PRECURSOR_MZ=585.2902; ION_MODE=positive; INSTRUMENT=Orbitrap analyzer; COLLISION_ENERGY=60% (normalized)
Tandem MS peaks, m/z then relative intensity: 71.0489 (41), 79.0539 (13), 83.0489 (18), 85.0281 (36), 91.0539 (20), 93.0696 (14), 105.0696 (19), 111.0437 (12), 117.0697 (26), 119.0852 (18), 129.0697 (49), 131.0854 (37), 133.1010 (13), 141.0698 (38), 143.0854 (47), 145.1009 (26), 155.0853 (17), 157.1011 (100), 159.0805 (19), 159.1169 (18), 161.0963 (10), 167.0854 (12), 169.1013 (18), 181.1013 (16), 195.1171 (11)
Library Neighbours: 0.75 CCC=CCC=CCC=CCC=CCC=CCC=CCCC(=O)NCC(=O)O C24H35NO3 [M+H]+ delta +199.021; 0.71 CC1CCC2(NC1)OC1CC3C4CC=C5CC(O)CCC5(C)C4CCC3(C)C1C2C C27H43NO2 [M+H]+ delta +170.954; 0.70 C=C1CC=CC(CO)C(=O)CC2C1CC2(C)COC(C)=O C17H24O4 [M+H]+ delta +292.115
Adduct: [M+H]+
Formula: C29H44O12
Np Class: Terpenoids / Steroids
Smiles: CC1OC(OC2CC(O)C3(CO)C4C(O)CC5(C)C(C6=CC(=O)OC6)CCC5(O)C4CCC3(O)C2)C(O)C(O)C1O
Name: ouabain
Reported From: Strophanthus kombe, Strophanthus gratus, Acokanthera schimperi and others
